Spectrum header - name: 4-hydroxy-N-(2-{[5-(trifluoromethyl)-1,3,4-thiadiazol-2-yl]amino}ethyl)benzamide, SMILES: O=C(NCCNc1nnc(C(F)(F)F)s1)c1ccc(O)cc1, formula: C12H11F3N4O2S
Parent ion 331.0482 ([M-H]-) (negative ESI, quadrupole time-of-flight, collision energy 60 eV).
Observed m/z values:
strong (>30%): 93.035 109.002 118.030 [C7H4NO-] 132.045 [C8H6NO-]
medium (5-30%): 72.986 84.056 112.968 132.050 138.972
weak (<5%): 116.029 126.973 127.977 138.970 157.042 162.054 162.057 [C9H8NO2-] 166.977 167.979 167.982
Collision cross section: 167.5
